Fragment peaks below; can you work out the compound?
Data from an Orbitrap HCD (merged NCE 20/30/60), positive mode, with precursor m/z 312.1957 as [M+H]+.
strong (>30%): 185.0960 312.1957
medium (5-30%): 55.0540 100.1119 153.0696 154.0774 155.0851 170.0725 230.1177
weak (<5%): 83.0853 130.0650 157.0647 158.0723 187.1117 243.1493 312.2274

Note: [M+H]+ assumed; M = 312.1957 - 1.0073 = 311.1884 Da.
We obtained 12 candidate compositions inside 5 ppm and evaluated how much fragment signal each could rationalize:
C20H25NO2 -0.3 ppm, 99%
C11H27FN5O2P -0.7 ppm, 75%
C10H23F2N7O2 +0.9 ppm, 74%
C12H27ClFN5O -1.3 ppm, 72%
Of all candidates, C20H25NO2 explains the product ions best (-0.3 ppm, RDBE 9).
Peak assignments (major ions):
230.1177 C14H16NO2+, loss of C6H10
185.0960 C13H13O+, loss of C7H13NO
170.0725 C12H10O+, loss of C8H16NO
154.0774 C12H10+, loss of C8H16NO2
153.0696 C12H9+, loss of C8H17NO2
100.1119 C6H14N+, loss of C14H12O2
55.0540 C4H7+, loss of C16H19NO2
Substructures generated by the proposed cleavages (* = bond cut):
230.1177 *NC(=O)C(C)c1ccc2cc(OC)ccc2c1
185.0960 *C(C)c1ccc2cc(OC)ccc2c1
154.0774 *c1ccc2cc(C(*)C)ccc2c1
153.0696 *c1ccc2cc(C(*)C)ccc2c1
The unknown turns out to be N-cyclohexyl-2-(6-methoxy-2-naphthyl)propanamide; its formula is C20H25NO2 and its SMILES is COc1ccc2cc(C(C)C(=O)NC3CCCCC3)ccc2c1.
